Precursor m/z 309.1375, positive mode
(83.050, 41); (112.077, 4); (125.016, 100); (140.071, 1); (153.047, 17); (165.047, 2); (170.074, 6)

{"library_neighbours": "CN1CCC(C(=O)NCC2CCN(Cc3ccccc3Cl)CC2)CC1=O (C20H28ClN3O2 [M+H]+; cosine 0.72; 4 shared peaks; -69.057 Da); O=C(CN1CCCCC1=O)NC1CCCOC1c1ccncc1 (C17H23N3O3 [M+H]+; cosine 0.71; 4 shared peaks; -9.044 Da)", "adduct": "[M+H]+", "formula": "C16H21ClN2O2", "smiles": "CC(Cc1ccccc1Cl)NC(=O)CNC(=O)C1CC1C", "instrument": "Bruker timsTOF Pro 2", "collision_energy": "40 eV", "ccs": "171.4"}
